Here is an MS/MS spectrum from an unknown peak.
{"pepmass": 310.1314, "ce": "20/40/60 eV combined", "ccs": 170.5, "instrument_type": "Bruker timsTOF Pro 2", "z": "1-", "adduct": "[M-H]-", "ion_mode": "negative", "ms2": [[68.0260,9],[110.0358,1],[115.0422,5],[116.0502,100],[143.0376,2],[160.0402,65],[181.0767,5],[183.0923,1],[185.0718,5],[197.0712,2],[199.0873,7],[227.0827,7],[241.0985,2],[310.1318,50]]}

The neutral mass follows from [M-H]- as 310.1314 + 1.0073 = 311.1387 Da.
formula_candidates=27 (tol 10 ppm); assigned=C16H17N5O2; error=+1.5 ppm; rdbe=11
Candidate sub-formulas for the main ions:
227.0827 C13H11N2O2-, loss of C3H5N3
199.0873 C12H11N2O-, loss of C4H5N3O
185.0718 C11H9N2O-, loss of C5H7N3O
181.0767 C12H9N2-, loss of C4H7N3O2
116.0502 C8H6N-, loss of C8H10N4O2
115.0422 C8H5N-, loss of C8H11N4O2
68.0260 C2H2N3-, loss of C14H14N2O2
Parts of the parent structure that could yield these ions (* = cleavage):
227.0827 *C1CN(C(=O)c2cc3ccccc3[nH]2)CCO1
199.0873 *CCN(C*)C(=O)c1cc2ccccc2[nH]1
116.0502 *c1cc2ccccc2[nH]1
115.0422 *c1cc2ccccc2[nH]1
It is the C16H17N5O2 compound drawn as n1ccn(CC2CN(C(=O)c3cc4ccccc4[nH]3)CCO2)n1.
